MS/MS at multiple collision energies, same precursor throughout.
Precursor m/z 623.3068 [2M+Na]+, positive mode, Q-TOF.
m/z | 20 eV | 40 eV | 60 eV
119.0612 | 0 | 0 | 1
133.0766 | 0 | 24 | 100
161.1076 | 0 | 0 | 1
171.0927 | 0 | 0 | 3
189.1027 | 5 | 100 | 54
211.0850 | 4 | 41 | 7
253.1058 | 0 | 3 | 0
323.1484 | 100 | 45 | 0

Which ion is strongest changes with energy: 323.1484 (C16H20N4NaO2+) at the low end, 133.0766 (C8H9N2+) at the high end.
Question: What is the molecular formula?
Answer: C16H20N4O2
Question: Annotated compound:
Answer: 3-methyl-5-[(5-propyl-1,2,4-oxadiazol-3-yl)methyl]-2,3,4,5-tetrahydro-1H-1,5-benzodiazepin-2-one
Question: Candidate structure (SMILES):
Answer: CCCc1nc(CN2CC(C)C(=O)Nc3ccccc32)no1
